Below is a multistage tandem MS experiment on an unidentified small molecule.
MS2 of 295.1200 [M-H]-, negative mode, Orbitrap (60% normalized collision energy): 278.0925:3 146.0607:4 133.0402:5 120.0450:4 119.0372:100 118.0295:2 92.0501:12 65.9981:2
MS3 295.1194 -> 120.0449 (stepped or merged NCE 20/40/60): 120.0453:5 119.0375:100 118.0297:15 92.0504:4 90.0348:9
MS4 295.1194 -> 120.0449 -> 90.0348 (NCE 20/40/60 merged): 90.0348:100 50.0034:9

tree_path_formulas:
C16H15N4O2- -(C9H9N3O)-> C7H6NO- -(CH2O)-> C6H4N-
1. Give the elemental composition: C16H16N4O2
2. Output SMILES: Cc1cc(N=Nc2ccc3c(c2)CCC(=O)N3)c(N)cc1O
